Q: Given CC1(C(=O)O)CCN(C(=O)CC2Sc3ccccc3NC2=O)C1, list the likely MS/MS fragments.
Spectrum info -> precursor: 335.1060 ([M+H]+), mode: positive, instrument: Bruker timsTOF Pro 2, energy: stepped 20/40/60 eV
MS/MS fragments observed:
164.0173 999
136.0224 793
206.0283 646
130.0869 554
335.1067 288
188.0170 124
84.0815 117
112.0763 111
Ion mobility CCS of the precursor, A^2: 175.7
